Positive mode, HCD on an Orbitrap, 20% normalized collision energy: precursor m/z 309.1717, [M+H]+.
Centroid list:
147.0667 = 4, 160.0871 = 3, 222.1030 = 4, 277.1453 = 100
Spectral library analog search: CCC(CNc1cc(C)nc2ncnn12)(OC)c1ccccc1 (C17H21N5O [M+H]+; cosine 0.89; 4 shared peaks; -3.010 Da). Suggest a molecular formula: C18H20N4O. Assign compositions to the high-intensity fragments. 277.1453 C17H17N4+, 147.0667 C7H7N4+. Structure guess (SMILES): c1nc(NCC(CC)(OC)c2ccccc2)c2ccncc2n1.
